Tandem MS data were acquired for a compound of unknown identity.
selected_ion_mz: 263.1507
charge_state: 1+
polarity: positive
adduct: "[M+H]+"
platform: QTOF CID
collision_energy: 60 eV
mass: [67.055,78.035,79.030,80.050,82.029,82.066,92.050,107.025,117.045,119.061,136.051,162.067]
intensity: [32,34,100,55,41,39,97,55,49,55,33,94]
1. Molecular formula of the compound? C13H18N4O2
2. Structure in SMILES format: O=C(Nc1ccc(C2CC2)nn1)N1CCC(CO)C1
